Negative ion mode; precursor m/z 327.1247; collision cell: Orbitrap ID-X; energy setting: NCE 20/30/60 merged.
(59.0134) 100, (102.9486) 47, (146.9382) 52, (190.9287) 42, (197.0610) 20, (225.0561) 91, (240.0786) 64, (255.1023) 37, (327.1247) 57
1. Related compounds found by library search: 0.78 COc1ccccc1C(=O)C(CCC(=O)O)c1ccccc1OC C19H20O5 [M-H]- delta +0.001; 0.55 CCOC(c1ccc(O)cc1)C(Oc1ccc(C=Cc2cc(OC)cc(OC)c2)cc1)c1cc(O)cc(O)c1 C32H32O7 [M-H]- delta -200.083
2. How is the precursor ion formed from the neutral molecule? [M-H]-
3. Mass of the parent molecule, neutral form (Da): 328.1311
4. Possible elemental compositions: C19H20O5 (+2.8 ppm), C14H21ClF4N2 (-2.9 ppm), C17H17FN4O2 (-4.8 ppm); 27 CHNOPSFCl formulas within 5 ppm
5. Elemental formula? C19H20O5
6. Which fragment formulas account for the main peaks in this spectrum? 255.1023 C16H15O3-, 240.0786 C15H12O3-, 59.0134 C2H3O2-
7. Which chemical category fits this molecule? Phenylpropanoids and polyketides / Stilbenes
8. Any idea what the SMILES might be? COc1ccc(C(=O)C(CCC(=O)O)c2ccc(OC)cc2)cc1
